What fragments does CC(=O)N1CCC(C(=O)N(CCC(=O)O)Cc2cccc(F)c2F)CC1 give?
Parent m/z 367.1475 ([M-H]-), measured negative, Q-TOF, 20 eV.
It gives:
BIG PEAKS (> 30 %): [295.125; 367.146]
MID-SIZE PEAKS (5–30 %): [149.028; 214.070; 275.121]
SMALL PEAKS (≤ 5 %): [71.014; 151.087; 204.085; 233.107; 275.129]
CCS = 195.8
